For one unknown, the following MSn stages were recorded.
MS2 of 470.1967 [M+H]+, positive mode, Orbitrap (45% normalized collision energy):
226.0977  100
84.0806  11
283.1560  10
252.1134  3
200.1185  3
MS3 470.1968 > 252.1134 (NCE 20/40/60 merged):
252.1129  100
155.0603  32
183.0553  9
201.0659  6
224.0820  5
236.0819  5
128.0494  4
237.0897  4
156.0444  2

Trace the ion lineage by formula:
C24H29ClN5O3+ -(C9H15ClN2O2)-> C15H14N3O+
- what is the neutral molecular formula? C24H28ClN5O3
- Structure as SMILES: COc1cc(OC)c(NC(=O)Nc2ccc3nc(N4CCN(C)CC4)cc(C)c3c2)cc1Cl
